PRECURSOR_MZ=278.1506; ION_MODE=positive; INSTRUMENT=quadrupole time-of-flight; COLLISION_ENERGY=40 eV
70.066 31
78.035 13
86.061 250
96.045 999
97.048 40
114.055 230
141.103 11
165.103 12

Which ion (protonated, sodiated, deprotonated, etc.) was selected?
[M+H]+
What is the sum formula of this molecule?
C14H19N3O3
Major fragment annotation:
114.055 C5H8NO2+, 96.045 C5H6NO+, 86.061 C4H8NO+, 70.066 C4H8N+
Give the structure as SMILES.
CC(=O)N(C)CC(=O)N1CCC(Oc2ccncc2)C1
Proposed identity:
N-methyl-N-{2-oxo-2-[(3R)-3-(pyridin-4-yloxy)pyrrolidin-1-yl]ethyl}acetamide
